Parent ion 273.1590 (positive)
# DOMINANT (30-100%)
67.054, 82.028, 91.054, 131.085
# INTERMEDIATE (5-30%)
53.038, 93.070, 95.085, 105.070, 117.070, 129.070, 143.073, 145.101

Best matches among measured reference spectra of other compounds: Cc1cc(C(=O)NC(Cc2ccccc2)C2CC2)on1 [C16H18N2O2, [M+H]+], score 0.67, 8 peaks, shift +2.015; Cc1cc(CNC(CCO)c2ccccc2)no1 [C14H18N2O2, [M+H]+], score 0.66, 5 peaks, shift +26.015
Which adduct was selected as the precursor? [M+H-H2O]+
Which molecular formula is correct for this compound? C16H22N2O3
Interpreted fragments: 91.054 C7H7+; 82.028 C4H4NO+; 67.054 C5H7+
To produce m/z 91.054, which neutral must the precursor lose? C9H14N2O2
Can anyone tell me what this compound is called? Phthoxazolin
Assigned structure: CC(=CC=CC=CCc1cnco1)C(O)C(C)(C)C(N)=O
Give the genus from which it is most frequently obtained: Streptomyces
Which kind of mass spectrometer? Orbitrap ID-X
CE: 60% (normalized)
